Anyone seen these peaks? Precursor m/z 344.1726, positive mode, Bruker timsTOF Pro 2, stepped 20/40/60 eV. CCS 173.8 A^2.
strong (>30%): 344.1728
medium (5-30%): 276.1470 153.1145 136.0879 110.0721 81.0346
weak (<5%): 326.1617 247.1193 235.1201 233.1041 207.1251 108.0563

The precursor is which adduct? [M+H]+
Neutral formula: C17H21N5O3
Structure, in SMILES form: CC(NC(=O)C1CC(=O)N(Cc2ccco2)C1)c1nnc2n1CCC2
